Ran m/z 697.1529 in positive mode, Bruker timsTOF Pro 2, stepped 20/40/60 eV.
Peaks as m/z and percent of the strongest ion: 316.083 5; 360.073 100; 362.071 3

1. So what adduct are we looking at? [2M+Na]+
2. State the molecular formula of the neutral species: C15H16ClN3O4
